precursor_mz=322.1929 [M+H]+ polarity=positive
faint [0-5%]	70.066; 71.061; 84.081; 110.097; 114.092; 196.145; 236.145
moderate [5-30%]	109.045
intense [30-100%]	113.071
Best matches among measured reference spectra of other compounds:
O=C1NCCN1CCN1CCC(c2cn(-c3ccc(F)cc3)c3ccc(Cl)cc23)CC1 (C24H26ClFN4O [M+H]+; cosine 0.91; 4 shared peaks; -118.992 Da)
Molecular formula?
C17H24FN3O2
Assigned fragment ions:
114.092 C6H12NO+, 113.071 C5H9N2O+, 109.045 C7H6F+, 71.061 C3H7N2+
Does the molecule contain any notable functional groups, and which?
tertiary amine; urea; benzene ring; piperidine; aryl fluoride
Can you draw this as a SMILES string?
O=C1NCCN1CCN1CCCC(OCc2ccccc2F)C1
Which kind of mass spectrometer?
Bruker timsTOF Pro 2
Energy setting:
40 eV
CCS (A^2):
171.0
